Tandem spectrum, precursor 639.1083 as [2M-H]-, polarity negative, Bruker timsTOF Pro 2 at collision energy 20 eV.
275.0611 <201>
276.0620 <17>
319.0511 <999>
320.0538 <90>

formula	C13H12N4O4S
groups	carboxylic acid; nitrile; sulfonamide; benzene ring; pyrazole
smiles	Cc1cccc(S(=O)(=O)Nc2cc(C(=O)O)n(C)n2)c1C#N
